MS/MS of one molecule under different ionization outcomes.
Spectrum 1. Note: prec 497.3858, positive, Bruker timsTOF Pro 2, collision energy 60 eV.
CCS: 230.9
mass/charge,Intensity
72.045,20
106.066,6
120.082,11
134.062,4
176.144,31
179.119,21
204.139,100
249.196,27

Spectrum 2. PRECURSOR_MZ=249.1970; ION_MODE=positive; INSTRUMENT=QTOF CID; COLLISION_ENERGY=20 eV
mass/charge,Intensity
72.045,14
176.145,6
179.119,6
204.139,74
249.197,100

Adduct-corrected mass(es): 248.1893 from 497.3858 as [2M+H]+, 248.1897 from 249.1970 as [M+H]+.
1. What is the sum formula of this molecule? C15H24N2O
2. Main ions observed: from the [M+H]+ precursor, 204.139 C13H18NO+, 179.119 C10H15N2O+, 176.145 C12H18N+, 72.045 C3H6NO+
3. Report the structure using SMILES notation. Cc1c(NCC(C)(C)C)cccc1C(=O)N(C)C
4. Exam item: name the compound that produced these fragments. 3-[(2,2-dimethylpropyl)amino]-N,N,2-trimethylbenzamide
